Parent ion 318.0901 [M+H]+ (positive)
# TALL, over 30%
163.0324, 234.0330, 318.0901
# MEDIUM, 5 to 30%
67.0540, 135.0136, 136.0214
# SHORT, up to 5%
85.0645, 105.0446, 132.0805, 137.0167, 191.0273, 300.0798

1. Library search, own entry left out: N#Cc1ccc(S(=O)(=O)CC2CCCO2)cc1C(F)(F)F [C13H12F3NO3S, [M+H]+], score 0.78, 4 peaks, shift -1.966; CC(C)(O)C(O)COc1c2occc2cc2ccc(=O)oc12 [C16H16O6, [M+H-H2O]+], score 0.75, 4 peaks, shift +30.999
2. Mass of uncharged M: 317.0834
3. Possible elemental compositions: C13H17F2N3S2 (-1.2 ppm), C15H15N3O3S (-1.9 ppm), C16H16NO4P (+3.6 ppm), C10H18F3N3OS2 (-4.8 ppm), C9H21Cl2N5OS (-4.9 ppm); 30 CHNOPSFCl formulas within 5 ppm
4. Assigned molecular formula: C15H15N3O3S
5. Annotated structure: Cn1c(=O)n(CC2CCCO2)c(=O)c2c3cccnc3sc21
6. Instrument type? Orbitrap ID-X, MSn scans merged into one pseudo-MS2
7. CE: merged NCE 20/30/40/60
